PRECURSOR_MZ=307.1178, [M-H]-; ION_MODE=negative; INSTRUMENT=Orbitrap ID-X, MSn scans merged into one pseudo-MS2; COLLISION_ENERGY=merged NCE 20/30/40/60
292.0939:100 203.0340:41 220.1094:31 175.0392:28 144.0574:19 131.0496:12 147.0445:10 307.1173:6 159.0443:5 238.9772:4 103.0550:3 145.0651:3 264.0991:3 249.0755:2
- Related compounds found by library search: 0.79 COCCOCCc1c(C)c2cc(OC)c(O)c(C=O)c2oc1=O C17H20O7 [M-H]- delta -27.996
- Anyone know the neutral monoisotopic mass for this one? 308.1260
- Molecular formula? C16H20O6
- Precursor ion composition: C16H19O6-
- Best-matching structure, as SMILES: COCCOCCc1c(C)c2cc(OC)c(O)cc2oc1=O
